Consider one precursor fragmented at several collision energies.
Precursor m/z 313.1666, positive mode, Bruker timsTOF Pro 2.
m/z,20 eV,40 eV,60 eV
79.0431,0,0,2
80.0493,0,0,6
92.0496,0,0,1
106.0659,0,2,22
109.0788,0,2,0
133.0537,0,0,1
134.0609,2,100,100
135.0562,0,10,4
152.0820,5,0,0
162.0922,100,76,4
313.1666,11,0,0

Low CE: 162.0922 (C10H12NO+) most intense. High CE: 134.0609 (C8H8NO+) most intense.
1. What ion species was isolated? [M+H]+
2. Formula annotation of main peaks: 162.0922 C10H12NO+, 134.0609 C8H8NO+, 106.0659 C7H8N+
3. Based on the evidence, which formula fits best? C17H20N4O2
4. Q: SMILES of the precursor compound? Cc1cncc(NC(=O)NC2CCCOC2c2ccncc2)c1
